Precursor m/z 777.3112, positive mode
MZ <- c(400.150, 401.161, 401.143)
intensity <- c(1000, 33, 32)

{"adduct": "[2M+Na]+", "neutral_mass": "377.1600", "formula": "C19H19N7O2", "precursor_ion": "C38H38N14NaO4+", "fragments": "400.150 C19H19N7NaO2+", "instrument": "Bruker timsTOF Pro 2", "collision_energy": "40 eV", "ccs": "267.1"}
